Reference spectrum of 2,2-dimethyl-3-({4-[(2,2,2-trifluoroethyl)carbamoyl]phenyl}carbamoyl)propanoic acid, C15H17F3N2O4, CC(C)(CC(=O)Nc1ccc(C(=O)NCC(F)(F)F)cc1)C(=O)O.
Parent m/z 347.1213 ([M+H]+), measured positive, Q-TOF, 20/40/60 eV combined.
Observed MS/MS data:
moderate (5-30%) | 103.0182; 176.1077; 259.1061
major (above 30% of base peak) | 189.0639; 219.0740; 245.0537; 301.1163; 329.1114
Ion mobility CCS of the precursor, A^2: 186.2
